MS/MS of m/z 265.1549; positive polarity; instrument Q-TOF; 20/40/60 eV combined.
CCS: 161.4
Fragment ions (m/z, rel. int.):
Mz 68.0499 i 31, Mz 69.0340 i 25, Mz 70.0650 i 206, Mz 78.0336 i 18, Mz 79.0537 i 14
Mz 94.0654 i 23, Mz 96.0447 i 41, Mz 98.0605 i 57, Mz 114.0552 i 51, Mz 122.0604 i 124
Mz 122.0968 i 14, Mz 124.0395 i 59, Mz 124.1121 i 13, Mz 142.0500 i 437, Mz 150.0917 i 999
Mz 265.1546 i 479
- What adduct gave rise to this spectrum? [M+H]+
- Calculate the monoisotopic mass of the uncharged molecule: 264.1474
- Give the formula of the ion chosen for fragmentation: C14H21N2O3+
- Fragmentation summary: 150.0917 C9H12NO+; 142.0500 C6H8NO3+; 70.0650 C4H8N+
- What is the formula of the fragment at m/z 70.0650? C4H8N+
- Precursor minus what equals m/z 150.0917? C5H9NO2
- Key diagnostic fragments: 70.0650 = pyrrolinium (proline/pyrrolidine immonium)
- Empirical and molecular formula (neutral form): C14H20N2O3
- Count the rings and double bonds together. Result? 6
- Which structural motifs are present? carboxylic acid, amide, pyrrolidine
- Compound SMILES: C1CC(C(=O)O)CN1C(=O)c1cc(C)n(CC)c1C
